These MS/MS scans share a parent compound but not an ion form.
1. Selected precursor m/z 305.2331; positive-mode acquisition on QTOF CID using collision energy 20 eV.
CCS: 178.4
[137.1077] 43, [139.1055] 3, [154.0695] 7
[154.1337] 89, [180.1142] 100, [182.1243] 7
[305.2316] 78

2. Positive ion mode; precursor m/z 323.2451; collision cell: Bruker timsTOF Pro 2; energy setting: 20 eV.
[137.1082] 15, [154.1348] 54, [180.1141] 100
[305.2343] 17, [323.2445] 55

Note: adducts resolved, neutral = 322.2364 from 305.2331 as [M+H-H2O]+; 322.2378 from 323.2451 as [M+H]+.
Write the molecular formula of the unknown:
C17H30N4O2
Q: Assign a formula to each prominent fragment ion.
from the [M+H]+ precursor, 305.2343 C17H29N4O+, 180.1141 C9H14N3O+, 154.1348 C8H16N3+, 137.1082 C8H13N2+
Candidate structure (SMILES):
CC(C)Cn1ccnc1CNC(=O)NCC1(O)CCCCCC1
